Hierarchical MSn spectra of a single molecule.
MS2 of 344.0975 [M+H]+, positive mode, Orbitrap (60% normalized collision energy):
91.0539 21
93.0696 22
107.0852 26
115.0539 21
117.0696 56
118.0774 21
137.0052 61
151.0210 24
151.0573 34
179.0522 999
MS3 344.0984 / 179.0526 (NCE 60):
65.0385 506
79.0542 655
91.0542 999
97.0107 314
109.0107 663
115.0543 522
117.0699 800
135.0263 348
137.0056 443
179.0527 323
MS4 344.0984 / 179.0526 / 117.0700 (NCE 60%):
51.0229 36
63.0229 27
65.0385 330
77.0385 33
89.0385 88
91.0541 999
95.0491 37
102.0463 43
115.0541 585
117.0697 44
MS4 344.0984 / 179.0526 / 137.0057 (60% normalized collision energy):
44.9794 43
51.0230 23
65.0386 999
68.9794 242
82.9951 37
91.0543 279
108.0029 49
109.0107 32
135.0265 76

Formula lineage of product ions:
C15H22NO4S2+, minus C5H11NO3S gives C10H11OS+, minus CH2OS gives C9H9+
C15H22NO4S2+, minus C5H11NO3S gives C10H11OS+, minus C3H6 gives C7H5OS+
Determine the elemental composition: C15H21NO4S2
Enter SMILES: CC1CCc2sc(C(=O)NS(=O)(=O)CC3CCCO3)cc2C1
